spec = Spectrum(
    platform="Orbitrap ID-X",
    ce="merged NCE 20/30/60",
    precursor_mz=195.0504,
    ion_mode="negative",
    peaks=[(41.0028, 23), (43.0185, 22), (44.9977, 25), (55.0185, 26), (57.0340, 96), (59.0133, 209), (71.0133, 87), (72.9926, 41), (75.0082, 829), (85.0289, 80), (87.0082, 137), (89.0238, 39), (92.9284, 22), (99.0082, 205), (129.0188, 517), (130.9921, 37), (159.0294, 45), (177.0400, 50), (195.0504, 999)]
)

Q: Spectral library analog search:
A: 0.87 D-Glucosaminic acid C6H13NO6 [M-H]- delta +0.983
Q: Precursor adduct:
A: [M-H]-
Q: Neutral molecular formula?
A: C6H12O7
Q: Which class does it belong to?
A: Organooxygen compounds / Carbohydrates and carbohydrate conjugates
Q: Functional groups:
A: carboxylic acid, alcohol
Q: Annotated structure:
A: O=C(O)C(O)C(O)C(O)C(O)CO
Q: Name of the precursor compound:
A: gluconic acid
Q: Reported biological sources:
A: Escherichia coli, Arabidopsis thaliana and others
